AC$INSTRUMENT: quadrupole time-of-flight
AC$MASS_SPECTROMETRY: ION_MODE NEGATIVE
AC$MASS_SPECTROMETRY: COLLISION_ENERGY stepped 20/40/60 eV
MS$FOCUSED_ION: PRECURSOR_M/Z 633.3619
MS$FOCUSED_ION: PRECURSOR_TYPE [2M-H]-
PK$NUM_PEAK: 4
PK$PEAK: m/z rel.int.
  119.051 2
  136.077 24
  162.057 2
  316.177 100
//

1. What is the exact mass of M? 317.1852
2. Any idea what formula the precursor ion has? C32H45N10O4-
3. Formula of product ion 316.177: C16H22N5O2-
4. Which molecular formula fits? C16H23N5O2
5. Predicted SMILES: CC(NC(=O)Nc1ccn(CCN(C)C)n1)c1cccc(O)c1
